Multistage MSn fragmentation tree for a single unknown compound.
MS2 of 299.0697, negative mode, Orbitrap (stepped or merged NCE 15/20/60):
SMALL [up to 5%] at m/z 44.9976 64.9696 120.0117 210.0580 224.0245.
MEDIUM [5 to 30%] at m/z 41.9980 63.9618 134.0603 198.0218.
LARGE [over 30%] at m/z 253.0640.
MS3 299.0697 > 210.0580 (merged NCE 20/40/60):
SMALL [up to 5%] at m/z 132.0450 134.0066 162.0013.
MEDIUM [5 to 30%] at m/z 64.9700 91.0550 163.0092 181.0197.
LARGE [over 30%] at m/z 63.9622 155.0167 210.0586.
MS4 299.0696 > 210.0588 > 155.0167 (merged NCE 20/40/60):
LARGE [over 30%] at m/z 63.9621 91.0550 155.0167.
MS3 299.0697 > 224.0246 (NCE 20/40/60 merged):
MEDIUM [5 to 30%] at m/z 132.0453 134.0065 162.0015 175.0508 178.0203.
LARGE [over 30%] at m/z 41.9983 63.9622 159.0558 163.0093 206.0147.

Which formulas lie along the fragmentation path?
C12H15N2O5S- -(C2H3NO3)-> C10H12NO2S- -(C3H5N)-> C7H7O2S-
C12H15N2O5S- -(C3H7O2)-> C9H8N2O3S-
Adduct: [M+HCOO]-. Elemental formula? C11H14N2O3S. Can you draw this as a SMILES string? Cc1ccc(S(=O)(=O)NC2CC2)cc1C(N)=O.
